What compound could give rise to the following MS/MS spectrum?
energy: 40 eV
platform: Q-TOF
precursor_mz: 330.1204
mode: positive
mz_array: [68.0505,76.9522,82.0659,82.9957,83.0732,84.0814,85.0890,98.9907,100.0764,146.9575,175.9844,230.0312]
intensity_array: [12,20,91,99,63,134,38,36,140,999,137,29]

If [M+H]+ is correct, the neutral compound is 330.1204 - 1.0073 = 329.1131 Da.
Even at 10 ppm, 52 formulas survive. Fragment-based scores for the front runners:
C14H23Cl2F2NO +2.0 ppm, 97%
C15H23NO3S2 +3.6 ppm, 100%
C9H24N5O2PS2 +6.7 ppm, 98%
C12H21F2NO5S +6.9 ppm, 99%
Selected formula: C15H23NO3S2 (error +3.6 ppm, RDBE 5).
Assigned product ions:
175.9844 C5H6NO2S2+, loss of C10H18O
146.9575 C4H3O2S2+, loss of C11H21NO
100.0764 C5H10NO+, loss of C10H14O2S2
84.0814 C5H10N+, loss of C10H14O3S2; tetrahydropyridinium (piperidine type)
83.0732 C5H9N+, loss of C10H15O3S2
82.9957 C4H3S+, loss of C11H21NO3S
82.0659 C5H8N+, loss of C10H16O3S2
This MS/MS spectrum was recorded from O=S(=O)(c1ccsc1)N1CCC(OCC2CCCC2)CC1, which has the formula C15H23NO3S2.
